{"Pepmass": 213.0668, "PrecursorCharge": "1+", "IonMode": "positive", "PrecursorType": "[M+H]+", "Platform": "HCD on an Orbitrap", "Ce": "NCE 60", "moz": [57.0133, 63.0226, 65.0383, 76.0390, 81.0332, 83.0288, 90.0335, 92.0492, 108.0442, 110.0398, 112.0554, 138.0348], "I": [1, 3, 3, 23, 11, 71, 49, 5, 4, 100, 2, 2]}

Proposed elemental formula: C9H9FN2O3
Structure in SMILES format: O=C(O)CNC(=O)Nc1ccccc1F
